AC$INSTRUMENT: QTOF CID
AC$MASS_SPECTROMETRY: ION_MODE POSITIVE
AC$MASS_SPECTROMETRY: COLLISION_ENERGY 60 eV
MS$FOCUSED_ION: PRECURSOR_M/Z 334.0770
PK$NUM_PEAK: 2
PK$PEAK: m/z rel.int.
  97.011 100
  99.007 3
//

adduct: [M+H]+
neutral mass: 333.0703
formula: C16H16ClN3OS
precursor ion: C16H17ClN3OS+
fragments: 97.011 C5H5S+
groups: amide, tertiary amine, nitrile, benzene ring, thiophene, aryl chloride
smiles: C(C)(C(=O)Nc1ccc(C#N)c(Cl)c1)N(C)Cc1cccs1
